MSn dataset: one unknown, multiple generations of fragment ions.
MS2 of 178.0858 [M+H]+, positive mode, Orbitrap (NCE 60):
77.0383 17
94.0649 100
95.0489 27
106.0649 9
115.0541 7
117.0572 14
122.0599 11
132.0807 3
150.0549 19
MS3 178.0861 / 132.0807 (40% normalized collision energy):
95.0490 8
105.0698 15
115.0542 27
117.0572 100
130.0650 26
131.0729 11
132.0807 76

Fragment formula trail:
C10H12NO2+, minus CH2O2 gives C9H10N+
{"formula": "C10H11NO2", "smiles": "C1CCNc2cccc(C(=O)O)c21"}
